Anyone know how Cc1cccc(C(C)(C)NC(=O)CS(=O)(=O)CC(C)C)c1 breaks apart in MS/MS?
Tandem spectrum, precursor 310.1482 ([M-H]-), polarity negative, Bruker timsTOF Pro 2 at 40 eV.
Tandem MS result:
mz:63.9630 ab:21; mz:78.9867 ab:100; mz:93.0019 ab:4; mz:135.0493 ab:12
Ion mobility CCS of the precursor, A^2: 177.7
